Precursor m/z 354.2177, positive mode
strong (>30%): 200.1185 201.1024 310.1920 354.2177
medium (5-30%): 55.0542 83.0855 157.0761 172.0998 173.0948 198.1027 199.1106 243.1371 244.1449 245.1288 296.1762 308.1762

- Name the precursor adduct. [M+H]+
- Monoisotopic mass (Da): 353.2103
- Which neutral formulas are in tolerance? C21H27N3O2 (+0.3 ppm), C13H29ClFN7O (-0.5 ppm), C13H31N5O4S (+2.1 ppm), C20H32ClNO2 (-4.9 ppm); 16 CHNOPSFCl formulas within 5 ppm
- Top-ranked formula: C21H27N3O2
- formula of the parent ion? C21H28N3O2+
- What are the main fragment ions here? 310.1920 C19H24N3O+, 308.1762 C19H22N3O+, 244.1449 C14H18N3O+, 201.1024 C12H13N2O+, 200.1185 C12H14N3+, 157.0761 C10H9N2+, 83.0855 C6H11+, 55.0542 C4H7+
- Ontology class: Quinolines and derivatives / Aminoquinolines and derivatives
- Which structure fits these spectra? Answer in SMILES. Cc1cc(N2CCOCC2)nc2ccc(NC(=O)C3CCCCC3)cc12
- Instrument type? Orbitrap ID-X
- Which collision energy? NCE 60%
